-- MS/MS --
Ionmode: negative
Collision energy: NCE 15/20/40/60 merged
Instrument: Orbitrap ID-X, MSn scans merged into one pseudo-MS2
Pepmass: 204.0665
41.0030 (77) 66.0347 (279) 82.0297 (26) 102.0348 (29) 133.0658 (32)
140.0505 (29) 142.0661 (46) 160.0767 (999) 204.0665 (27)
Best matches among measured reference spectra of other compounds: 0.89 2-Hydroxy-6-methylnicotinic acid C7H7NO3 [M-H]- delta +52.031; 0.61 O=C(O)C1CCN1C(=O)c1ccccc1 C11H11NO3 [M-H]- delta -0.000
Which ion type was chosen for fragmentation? [M-H]-
Neutral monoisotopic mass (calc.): 205.0739
Possible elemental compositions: C9H13F2NS (+0.5 ppm), C11H11NO3 (-0.6 ppm), C6H12ClN5O (+3.6 ppm), C5H12N5O2P (+4.5 ppm)
Identify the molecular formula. C11H11NO3
Key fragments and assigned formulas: 160.0767 C10H10NO-; 142.0661 C10H8N-; 66.0347 C4H4N-; 41.0030 C2HO-
Identify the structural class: Benzenoids / Benzene and substituted derivatives
Predicted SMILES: O=C(O)CC1CC(c2ccccc2)=NO1
Exam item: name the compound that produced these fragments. Zenuzolac
